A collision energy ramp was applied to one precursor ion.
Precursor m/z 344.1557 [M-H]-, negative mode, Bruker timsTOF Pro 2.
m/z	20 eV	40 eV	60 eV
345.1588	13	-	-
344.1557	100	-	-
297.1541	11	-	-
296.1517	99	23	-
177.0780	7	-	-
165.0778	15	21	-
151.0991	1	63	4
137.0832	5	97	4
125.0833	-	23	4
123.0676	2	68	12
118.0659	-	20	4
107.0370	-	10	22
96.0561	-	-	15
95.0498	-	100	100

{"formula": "C17H23N5OS", "name": "3,7-dimethyl-N-{2-[2-(methylsulfanyl)ethyl]phenyl}-5H,6H,7H,8H-[1,2,4]triazolo[4,3-a]pyrazine-6-carboxamide", "smiles": "CSCCc1ccccc1NC(=O)C1Cn2c(C)nnc2CN1C"}
